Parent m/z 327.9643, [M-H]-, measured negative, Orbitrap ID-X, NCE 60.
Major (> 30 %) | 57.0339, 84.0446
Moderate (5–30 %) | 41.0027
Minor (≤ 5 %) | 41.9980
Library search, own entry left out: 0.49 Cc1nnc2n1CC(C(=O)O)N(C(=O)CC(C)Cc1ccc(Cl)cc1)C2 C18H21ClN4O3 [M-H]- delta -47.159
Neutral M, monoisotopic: 328.9721
State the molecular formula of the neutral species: C12H12BrNO3S
Major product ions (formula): 57.0339 C3H5O-; 41.0027 C2HO-
What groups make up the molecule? carboxylic acid, amide, thioether, benzene ring, aryl bromide
Structure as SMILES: CC(=O)N1C(C(=O)O)CSC1c1cccc(Br)c1
Name: 3-acetyl-2-(3-bromophenyl)-1,3-thiazolidine-4-carboxylic acid
